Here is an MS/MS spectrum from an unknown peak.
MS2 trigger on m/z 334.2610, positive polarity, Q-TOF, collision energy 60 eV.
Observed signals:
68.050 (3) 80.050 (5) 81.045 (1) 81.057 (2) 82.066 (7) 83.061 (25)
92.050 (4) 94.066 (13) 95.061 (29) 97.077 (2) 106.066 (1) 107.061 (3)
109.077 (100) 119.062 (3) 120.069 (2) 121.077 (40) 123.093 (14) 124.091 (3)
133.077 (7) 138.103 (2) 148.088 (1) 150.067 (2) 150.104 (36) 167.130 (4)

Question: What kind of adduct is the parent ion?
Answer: [M+H]+
Question: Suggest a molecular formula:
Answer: C18H31N5O
Question: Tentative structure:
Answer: CCC1(C)CCC(NC(=O)N2CC(N)C(c3cn(C)cn3)C2)CC1
